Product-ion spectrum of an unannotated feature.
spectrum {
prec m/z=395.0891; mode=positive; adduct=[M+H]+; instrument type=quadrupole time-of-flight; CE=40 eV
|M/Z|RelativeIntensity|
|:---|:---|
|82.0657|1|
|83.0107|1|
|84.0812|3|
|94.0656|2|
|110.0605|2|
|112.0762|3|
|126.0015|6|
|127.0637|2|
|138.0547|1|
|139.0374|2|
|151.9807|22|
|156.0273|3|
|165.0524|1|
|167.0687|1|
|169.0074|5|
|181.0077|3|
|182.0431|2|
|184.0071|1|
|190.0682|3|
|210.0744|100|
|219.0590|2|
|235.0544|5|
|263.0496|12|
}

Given [M+H]+, one obtains M = 395.0891 - 1.0073 = 394.0818 Da.
Accurate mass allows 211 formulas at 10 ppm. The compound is C15H17F3N2O5S (+2.0 ppm, 7 rings plus double bonds).
Annotated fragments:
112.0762 C6H10NO+, loss of C9H8F3NO4S
84.0812 C5H10N+, loss of C10H8F3NO5S; tetrahydropyridinium (piperidine type)
Identified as COC(=O)c1sccc1NC(=O)C1CCN(C(=O)OCC(F)(F)F)CC1 (molecular formula C15H17F3N2O5S).
